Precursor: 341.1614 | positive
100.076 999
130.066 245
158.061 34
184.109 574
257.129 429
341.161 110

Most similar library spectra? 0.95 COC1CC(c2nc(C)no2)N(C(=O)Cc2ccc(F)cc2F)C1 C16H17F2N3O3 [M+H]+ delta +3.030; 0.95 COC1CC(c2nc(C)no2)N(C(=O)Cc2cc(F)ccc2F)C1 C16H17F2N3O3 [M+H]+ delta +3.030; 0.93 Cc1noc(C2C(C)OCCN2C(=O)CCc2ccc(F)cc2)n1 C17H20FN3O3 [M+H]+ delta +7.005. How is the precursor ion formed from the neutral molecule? [M+H]+. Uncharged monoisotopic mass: 340.1535. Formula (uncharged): C18H20N4O3. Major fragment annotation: 257.129 C15H17N2O2+, 184.109 C8H14N3O2+, 100.076 C5H10NO+. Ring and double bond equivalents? 11. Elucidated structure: C(CC(=O)N1CCOC(C)C1c1nc(C)no1)c1ccc(C#N)cc1. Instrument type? Bruker timsTOF Pro 2. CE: 20 eV. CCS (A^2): 174.2.
